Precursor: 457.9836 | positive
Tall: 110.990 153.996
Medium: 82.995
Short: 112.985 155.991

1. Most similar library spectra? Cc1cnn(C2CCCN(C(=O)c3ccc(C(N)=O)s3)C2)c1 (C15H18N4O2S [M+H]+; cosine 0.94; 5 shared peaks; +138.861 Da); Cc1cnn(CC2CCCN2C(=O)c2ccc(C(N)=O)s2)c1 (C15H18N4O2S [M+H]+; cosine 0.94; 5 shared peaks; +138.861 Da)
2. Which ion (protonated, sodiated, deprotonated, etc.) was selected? [M+H]+
3. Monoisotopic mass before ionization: 456.9766
4. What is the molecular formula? C16H16BrN3O4S2
5. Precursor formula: C16H17BrN3O4S2+
6. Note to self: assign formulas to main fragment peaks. 153.996 C6H4NO2S+; 110.990 C5H3OS+; 82.995 C4H3S+
7. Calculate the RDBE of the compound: 10
8. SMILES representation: NC(=O)c1ccc(C(=O)N2CCN(S(=O)(=O)c3cccc(Br)c3)CC2)s1
9. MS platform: Bruker timsTOF Pro 2
10. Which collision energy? 60 eV
11. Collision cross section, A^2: 199.2
